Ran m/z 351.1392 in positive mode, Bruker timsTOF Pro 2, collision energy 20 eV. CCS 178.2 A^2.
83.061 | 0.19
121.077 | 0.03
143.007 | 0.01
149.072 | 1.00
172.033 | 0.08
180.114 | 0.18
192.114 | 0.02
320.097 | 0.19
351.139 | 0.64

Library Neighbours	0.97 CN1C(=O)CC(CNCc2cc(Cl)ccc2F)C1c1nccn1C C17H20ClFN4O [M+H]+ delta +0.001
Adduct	[M+H]+
Formula	C17H20ClFN4O
Smiles	CN1C(=O)CC(CNCc2cc(F)cc(Cl)c2)C1c1nccn1C
